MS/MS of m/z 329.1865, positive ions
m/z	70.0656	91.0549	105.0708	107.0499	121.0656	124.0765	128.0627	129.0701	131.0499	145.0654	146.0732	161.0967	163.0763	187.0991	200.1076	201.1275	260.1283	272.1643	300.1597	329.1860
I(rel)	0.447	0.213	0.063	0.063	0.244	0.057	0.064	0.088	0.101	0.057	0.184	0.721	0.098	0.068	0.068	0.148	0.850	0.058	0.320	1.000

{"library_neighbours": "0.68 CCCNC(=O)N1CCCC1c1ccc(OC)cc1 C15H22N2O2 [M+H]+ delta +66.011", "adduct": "[M+H]+", "candidate_formulas": "C19H24N2O3 (+1.6 ppm), C13H26F2N2O5 (-5.3 ppm), C14H24F4N2O2 (+5.6 ppm), C12H21FN8O2 (+6.3 ppm); 37 CHNOPSFCl formulas within 10 ppm", "formula": "C19H24N2O3", "fragments": "300.1597 C18H22NO3+; 260.1283 C15H18NO3+; 161.0967 C11H13O+; 121.0656 C8H9O+; 70.0656 C4H8N+", "diagnostic_ions": "91.0549 = benzyl/tropylium; 70.0656 = pyrrolinium (proline/pyrrolidine immonium)", "rdbe": "9", "smiles": "COc1cccc(C2CCCN2C(=O)C2CC(=O)N(C3CC3)C2)c1", "instrument": "Bruker timsTOF Pro 2", "collision_energy": "stepped 20/40/60 eV", "ccs": "180.6"}
